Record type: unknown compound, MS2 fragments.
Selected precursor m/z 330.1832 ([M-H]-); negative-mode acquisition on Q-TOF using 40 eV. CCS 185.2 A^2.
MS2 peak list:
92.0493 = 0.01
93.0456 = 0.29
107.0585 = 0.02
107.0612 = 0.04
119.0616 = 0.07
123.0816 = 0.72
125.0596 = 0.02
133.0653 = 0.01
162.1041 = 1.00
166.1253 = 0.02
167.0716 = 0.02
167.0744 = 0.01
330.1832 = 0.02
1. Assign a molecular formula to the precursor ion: C18H24N3O3-
2. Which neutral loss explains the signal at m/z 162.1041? C9H12O3
3. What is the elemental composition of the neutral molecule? C18H25N3O3
4. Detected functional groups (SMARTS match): carboxylic acid; amide; aniline nitrogen; pyridine; piperazine
5. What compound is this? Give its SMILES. O=C(O)CC1(CC(=O)N2CCN(c3ccccn3)CC2)CCCC1
